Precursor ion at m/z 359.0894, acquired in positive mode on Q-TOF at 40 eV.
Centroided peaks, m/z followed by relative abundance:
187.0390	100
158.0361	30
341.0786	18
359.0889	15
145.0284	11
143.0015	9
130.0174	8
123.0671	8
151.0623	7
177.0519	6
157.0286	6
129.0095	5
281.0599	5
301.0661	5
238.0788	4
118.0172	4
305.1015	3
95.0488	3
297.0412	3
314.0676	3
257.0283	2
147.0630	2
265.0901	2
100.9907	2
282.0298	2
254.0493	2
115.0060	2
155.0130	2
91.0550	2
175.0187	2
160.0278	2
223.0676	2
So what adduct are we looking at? [M+H]+
What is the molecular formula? C15H14ClF3N4O
What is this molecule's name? 1-(6-amino-5-chloropyrimidin-4-yl)-5-[2-(trifluoromethyl)phenyl]pyrrolidin-3-ol
Canonical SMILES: Nc1ncnc(N2CC(O)CC2c2ccccc2C(F)(F)F)c1Cl
